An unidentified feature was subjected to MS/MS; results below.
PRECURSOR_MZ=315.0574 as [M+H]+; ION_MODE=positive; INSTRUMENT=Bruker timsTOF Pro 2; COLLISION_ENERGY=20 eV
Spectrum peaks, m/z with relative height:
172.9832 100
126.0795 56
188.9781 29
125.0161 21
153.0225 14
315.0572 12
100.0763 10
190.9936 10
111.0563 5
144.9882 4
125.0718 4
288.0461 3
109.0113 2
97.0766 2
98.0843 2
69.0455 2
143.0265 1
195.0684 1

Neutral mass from [M+H]+: 315.0574 - 1.0073 = 314.0501 Da.
Elemental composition C13H15ClN2O3S (+3.0 ppm, RDBE 7), picked from 86 formulas within 10 ppm.
What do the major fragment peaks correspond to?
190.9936 C7H8ClO2S+, loss of C6H8N2O
188.9781 C7H6ClO2S+, loss of C6H10N2O
172.9832 C7H6ClOS+, loss of C6H10N2O2
144.9882 C6H6ClS+, loss of C7H10N2O3
126.0795 C6H10N2O+, loss of C7H6ClO2S
125.0718 C6H9N2O+, loss of C7H7ClO2S
111.0563 C5H7N2O+, loss of C8H9ClO2S
Interpreted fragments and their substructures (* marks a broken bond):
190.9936 *S(=O)(=O)c1cc(C)ccc1Cl
188.9781 *S(=O)(=O)c1cc(C)ccc1Cl
126.0795 *Nc1c(C)noc1CC
125.0718 *Nc1c(C)noc1CC
Match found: C13H15ClN2O3S / CCc1onc(C)c1NS(=O)(=O)c1cc(C)ccc1Cl
